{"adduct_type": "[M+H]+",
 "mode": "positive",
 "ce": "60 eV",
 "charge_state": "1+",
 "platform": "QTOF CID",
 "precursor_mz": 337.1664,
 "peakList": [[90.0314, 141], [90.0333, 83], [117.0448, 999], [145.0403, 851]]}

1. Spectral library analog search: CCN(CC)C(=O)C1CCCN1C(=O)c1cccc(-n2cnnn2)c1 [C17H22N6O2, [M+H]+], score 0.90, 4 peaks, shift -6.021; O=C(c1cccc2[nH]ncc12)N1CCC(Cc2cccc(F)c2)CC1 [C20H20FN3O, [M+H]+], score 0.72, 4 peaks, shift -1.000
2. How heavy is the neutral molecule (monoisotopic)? 336.1586
3. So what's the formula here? C19H20N4O2
4. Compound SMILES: CCc1ccccc1NC(=O)CN(C)C(=O)c1ccc2[nH]cnc2c1
5. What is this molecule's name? 2-[1-(1H-1,3-benzodiazol-5-yl)-N-methylformamido]-N-(2-ethylphenyl)acetamide
